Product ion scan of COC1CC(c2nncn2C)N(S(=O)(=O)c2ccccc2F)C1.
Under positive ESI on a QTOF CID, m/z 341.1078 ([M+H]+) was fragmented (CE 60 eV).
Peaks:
big peaks, >30%: 95.030 [C6H4F+]
mid-size peaks, 5-30%: 74.017, 75.024, 84.057 [C3H6N3+], 111.025, 123.036, 158.992 [C6H4FO2S+]
small peaks, <5%: 83.030
Ion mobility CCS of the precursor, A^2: 168.3
